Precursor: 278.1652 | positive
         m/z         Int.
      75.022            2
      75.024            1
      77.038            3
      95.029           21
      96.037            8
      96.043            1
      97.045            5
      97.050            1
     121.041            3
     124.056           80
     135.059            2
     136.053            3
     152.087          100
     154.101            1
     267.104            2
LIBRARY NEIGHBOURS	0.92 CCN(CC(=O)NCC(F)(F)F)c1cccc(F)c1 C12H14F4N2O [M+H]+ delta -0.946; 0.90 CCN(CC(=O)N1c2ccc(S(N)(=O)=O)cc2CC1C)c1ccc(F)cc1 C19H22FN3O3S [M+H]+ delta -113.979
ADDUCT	[M+H]+
CANDIDATE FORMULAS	C18H19N3 (+0.1 ppm), C15H20FN3O (-4.0 ppm), C11H24N3O3P (+8.6 ppm), C13H25FNO2P (-10.0 ppm); 10 CHNOPSFCl formulas within 10 ppm
FORMULA	C15H20FN3O
FRAGMENTS	152.087 C9H11FN+; 124.056 C7H7FN+; 97.045 C6H6F+; 96.037 C6H5F+; 95.029 C6H4F+
DIAGNOSTIC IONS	77.038 = phenyl
SMILES	CCN(Cc1nc(C(C)(C)C)no1)c1cccc(F)c1
INSTRUMENT	Bruker timsTOF Pro 2
COLLISION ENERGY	stepped 20/40/60 eV
